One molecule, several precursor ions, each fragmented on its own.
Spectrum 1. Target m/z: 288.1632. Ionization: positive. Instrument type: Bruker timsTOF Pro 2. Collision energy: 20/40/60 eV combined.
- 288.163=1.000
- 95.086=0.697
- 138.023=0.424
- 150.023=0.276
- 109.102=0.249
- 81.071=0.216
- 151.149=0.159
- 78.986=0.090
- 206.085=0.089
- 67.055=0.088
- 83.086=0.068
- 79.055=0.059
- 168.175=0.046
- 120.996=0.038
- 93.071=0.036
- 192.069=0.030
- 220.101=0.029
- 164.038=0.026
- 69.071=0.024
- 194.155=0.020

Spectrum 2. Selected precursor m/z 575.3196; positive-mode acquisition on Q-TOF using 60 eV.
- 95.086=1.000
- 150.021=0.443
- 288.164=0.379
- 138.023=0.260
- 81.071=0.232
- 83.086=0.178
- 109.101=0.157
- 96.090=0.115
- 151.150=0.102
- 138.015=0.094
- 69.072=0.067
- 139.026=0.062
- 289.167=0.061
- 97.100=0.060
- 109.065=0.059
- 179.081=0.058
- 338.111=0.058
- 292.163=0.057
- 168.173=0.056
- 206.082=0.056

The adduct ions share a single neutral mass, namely 287.1559 from 288.1632 as [M+H]+, 287.1562 from 575.3196 as [2M+H]+.
Candidate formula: C14H25NO3S
Assign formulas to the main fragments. from the [2M+H]+ precursor, 288.164 C14H26NO3S+; 138.023 C3H8NO3S+; 95.086 C7H11+; 83.086 C6H11+; 81.071 C6H9+
SMILES: CS(=O)(=O)CC(=O)N1CCCC1CC1CCCCC1
